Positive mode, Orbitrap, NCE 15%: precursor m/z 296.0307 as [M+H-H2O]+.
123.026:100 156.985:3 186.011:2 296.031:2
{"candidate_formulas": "C14H13ClFNO2S (+0.1 ppm), C6H15Cl2F2N5OS (-0.8 ppm), C12H12FN3O2S2 (-4.8 ppm); 38 CHNOPSFCl formulas within 5 ppm", "formula": "C14H13ClFNO2S", "fragments": "156.985 C7H3ClFO+; 123.026 C7H7S+", "smiles": "O=C(NCCC(O)c1cccs1)c1c(F)cccc1Cl"}
